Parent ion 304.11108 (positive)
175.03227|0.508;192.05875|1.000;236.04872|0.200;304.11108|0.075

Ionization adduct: [M+H]+
Empirical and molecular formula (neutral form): C15H17N3O2S
Assign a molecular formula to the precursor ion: C15H18N3O2S+
What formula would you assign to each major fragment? 236.04872 C10H10N3O2S+, 192.05875 C9H10N3S+, 175.03227 C9H7N2S+
Functional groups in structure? carbamate; thiophene
Putative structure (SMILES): O=C(NCc1nccnc1-c1ccsc1)OC1CCCC1
Instrument: Orbitrap ID-X
Energy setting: 20% (normalized)
